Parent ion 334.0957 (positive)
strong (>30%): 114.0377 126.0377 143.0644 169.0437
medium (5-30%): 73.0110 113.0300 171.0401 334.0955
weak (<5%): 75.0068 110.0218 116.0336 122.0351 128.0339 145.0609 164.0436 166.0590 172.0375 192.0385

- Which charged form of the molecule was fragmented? [M+H]+
- Anyone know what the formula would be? C12H14F3N5OS
- what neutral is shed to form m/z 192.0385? C6H10N2S
- What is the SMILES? Cc1cnc(CCNC(=O)Nc2cnn(CC(F)(F)F)c2)s1
- Instrument: Bruker timsTOF Pro 2
- CE: 20/40/60 eV combined
- CCS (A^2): 174.3
